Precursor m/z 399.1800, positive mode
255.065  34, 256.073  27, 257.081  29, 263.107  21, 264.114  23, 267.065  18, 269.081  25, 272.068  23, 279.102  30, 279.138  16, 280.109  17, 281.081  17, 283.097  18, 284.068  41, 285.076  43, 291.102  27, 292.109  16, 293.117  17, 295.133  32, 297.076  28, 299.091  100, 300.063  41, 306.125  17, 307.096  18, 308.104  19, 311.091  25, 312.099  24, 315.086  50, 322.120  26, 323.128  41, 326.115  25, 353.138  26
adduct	[M+H-H2O]+
formula	C23H28O7
fragments	323.128 C20H19O4+; 315.086 C17H15O6+; 300.063 C16H12O6+; 299.091 C17H15O5+; 295.133 C19H19O3+; 285.076 C16H13O5+; 284.068 C16H12O5+; 255.065 C15H11O4+
rdbe	10
np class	Shikimates and Phenylpropanoids / Lignans / Dibenzocyclooctadienes lignans
groups	alcohol, methoxy, benzene ring
smiles	O(C)c1c(OC)c(OC)cc2c1-c1c(cc3c(c1OC)OCO3)CC(C)C(C)C2O
name	Gomisin O
instrument	Orbitrap ID-X
collision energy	60% (normalized)
